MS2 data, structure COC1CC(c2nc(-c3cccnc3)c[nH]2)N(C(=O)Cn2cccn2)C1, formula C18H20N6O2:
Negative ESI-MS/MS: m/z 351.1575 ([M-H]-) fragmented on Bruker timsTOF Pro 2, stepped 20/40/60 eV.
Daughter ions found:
dominant (30-100%): [351.1570 [C18H19N6O2-], 319.1309 [C17H15N6O-], 243.1250 [C13H15N4O-], 211.0986 [C12H11N4-], 184.0877 [C11H10N3-], 182.0726 [C11H8N3-]]
intermediate (5-30%): [209.0829 [C12H9N4-], 194.0725 [C12H8N3-], 169.0521 [C9H5N4-], 124.0510 [C5H6N3O-]]
minor (0-5%): [158.0723 [C9H8N3-], 144.0558 [C8H6N3-], 117.0461 [C7H5N2-]]
Ion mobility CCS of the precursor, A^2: 195.6
